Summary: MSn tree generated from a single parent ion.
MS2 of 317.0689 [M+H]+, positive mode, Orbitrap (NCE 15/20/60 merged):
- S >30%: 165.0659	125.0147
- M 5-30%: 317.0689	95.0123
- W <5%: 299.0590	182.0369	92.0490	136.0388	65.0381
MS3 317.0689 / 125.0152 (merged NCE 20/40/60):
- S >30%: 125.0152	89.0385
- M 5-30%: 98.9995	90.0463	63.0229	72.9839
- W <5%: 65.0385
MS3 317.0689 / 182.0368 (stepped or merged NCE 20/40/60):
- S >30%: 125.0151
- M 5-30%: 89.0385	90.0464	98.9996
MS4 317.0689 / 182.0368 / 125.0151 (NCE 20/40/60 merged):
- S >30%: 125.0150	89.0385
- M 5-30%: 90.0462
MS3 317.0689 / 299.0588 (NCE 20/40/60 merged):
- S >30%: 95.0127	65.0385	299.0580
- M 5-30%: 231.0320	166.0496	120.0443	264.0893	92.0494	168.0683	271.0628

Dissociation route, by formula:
C16H14ClN2O3+, minus C9H8N2O3 gives C7H6Cl+
C16H14ClN2O3+, minus C7H5NO2 gives C9H9ClNO+, minus C2H3NO gives C7H6Cl+
C16H14ClN2O3+, minus H2O gives C16H12ClN2O2+
1. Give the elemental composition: C16H13ClN2O3
2. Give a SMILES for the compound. O=C(Cc1ccccc1Cl)NCc1cc(-c2ccco2)on1
